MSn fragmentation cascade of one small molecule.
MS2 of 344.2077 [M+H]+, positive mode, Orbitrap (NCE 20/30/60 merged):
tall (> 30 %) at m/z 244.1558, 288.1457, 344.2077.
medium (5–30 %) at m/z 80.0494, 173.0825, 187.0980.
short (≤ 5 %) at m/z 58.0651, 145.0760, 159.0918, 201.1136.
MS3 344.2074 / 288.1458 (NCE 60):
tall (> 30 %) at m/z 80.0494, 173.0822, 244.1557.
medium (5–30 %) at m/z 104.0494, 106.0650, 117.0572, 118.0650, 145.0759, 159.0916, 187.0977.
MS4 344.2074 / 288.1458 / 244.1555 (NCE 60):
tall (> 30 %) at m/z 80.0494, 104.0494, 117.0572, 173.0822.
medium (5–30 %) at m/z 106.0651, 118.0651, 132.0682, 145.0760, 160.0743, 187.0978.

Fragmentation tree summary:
C18H26N5O2+, minus C4H8 gives C14H18N5O2+, minus CO2 gives C13H18N5+
Elemental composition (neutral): C18H25N5O2
Assigned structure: C1CN(C(=O)OC(C)(C)C)CCN(c2cc(-c3ccncc3)[nH]n2)C1
